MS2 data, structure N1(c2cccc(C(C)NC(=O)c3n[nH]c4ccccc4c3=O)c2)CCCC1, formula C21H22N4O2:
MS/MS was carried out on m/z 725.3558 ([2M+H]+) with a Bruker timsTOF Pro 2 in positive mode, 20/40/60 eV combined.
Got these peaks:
**High (> 30 %)** 174.1282, 363.1819
**Mid (5–30 %)** 173.0338, 190.0613
**Low (≤ 5 %)** 345.1719
